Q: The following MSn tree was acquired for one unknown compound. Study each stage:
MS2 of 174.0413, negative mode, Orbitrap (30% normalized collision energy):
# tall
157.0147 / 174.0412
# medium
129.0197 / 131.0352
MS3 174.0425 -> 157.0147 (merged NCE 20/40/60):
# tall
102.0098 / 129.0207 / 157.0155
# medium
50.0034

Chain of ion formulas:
C7H4N5O- -(H3N)-> C7HN4O-
Which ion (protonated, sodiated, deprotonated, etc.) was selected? [M-H]-. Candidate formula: C7H5N5O. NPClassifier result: Alkaloids / Pseudoalkaloids. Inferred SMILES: [nH]1c(N)nc(=O)c2c(C#N)c[nH]c12. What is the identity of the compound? 2-AMINO-4-OXO-4,7-DIHYDRO-3H-PYRROLO[2,3-D]PYRIMIDINE-5-CARBONITRILE. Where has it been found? Streptomyces qinglanensis, Escherichia coli.
